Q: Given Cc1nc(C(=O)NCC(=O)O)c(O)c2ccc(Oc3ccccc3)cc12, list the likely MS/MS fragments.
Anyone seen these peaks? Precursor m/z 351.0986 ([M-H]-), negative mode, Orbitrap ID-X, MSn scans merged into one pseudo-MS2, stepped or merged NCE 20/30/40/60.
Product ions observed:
173.0481(1.00)
250.0866(0.69)
307.1078(0.53)
172.0404(0.39)
112.0039(0.22)
145.0533(0.09)
68.0140(0.09)
230.0691(0.07)
93.0345(0.06)
351.0974(0.05)
145.0295(0.05)
41.9983(0.03)
40.0191(0.03)
157.0533(0.03)
146.0373(0.02)
100.0038(0.02)
